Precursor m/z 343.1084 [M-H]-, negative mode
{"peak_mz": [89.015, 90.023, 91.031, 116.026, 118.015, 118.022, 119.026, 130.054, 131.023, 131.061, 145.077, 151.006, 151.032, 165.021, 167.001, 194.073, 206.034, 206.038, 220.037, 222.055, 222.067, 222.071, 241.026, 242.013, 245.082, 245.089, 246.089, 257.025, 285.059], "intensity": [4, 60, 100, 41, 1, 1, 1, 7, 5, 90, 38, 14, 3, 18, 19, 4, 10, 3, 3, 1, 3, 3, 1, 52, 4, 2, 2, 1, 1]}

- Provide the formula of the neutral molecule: C16H17ClN6O
- Major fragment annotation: 167.001 C7H4ClN2O-; 151.006 C7H4ClN2-; 145.077 C9H9N2-; 131.061 C8H7N2-; 131.023 C7H3N2O-; 130.054 C8H6N2-; 116.026 C6H2N3-
- Tentative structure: c1ccc(Cl)c(NC(C)C)c1NC(=O)c1cnc2c(c1)nnn2C
- Name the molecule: N-{3-chloro-2-[(propan-2-yl)amino]phenyl}-3-methyl-3H-[1,2,3]triazolo[4,5-b]pyridine-6-carboxamide
- Instrument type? Bruker timsTOF Pro 2
- Which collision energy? 60 eV
- Collision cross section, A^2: 181.8
